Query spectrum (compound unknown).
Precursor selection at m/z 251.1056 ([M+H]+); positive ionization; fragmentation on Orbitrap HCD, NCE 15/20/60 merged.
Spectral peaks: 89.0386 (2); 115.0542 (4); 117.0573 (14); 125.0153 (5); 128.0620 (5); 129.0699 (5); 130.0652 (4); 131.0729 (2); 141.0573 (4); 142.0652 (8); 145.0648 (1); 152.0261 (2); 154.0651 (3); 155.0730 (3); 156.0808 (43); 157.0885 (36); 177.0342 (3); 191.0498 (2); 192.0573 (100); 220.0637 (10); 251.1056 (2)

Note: [M+H]+ assumed; M = 251.1056 - 1.0073 = 250.0983 Da.
Mass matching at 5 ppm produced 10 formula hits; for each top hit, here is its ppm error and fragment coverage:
C12H15ClN4 -0.8 ppm, 98%
C10H11FN6O +1.9 ppm, 52%
C7H12F2N6O2 -2.6 ppm, 57%
C17H14O2 -4.2 ppm, 46%
C8H16FN4O2P -4.7 ppm, 93%
C12H15ClN4 was retained as the molecular formula: -0.8 ppm, RDBE 7, best fragment agreement.
Product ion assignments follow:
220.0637 C11H11ClN3+, loss of methylamine (CH5N)
125.0153 C7H6Cl+, loss of C5H10N4; chlorobenzyl
Annotation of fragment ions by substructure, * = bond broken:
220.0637 *C(C)c1cn(-c2ccc(Cl)cc2C)nn1
125.0153 *c1ccc(Cl)cc1C
Record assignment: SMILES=CNC(C)c1cn(-c2ccc(Cl)cc2C)nn1; formula=C12H15ClN4
